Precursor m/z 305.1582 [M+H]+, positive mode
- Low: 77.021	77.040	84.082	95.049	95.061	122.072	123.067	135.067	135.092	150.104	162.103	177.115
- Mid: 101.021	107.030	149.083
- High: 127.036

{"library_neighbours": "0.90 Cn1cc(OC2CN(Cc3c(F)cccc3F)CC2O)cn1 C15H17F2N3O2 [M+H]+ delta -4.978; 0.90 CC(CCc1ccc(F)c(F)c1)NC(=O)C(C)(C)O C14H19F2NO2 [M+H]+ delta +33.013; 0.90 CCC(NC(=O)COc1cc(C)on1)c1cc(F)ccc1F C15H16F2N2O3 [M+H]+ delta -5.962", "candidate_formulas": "C15H25FO3S (+0.3 ppm), C16H18F2N4 (+3.2 ppm), C10H21ClN8O (-5.8 ppm), C11H24F3N2O2P (-6.0 ppm), C15H20N4O3 (-8.6 ppm); 24 CHNOPSFCl formulas within 10 ppm", "formula": "C16H18F2N4", "smiles": "Fc1ccc(CNc2cc(N3CCCCC3)ncn2)cc1F", "instrument": "Bruker timsTOF Pro 2", "collision_energy": "60 eV", "ccs": "173.4"}
